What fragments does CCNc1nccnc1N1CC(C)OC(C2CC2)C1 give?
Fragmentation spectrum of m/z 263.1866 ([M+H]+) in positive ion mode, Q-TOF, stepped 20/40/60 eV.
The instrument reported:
strong (>30%): 121.051 [C5H5N4+] 179.130 [C9H15N4+] 263.187 [C14H23N4O+]
medium (5-30%): 94.040 [C4H4N3+] 135.067 [C6H7N4+] 137.083 [C6H9N4+] 149.083 [C7H9N4+] 150.091
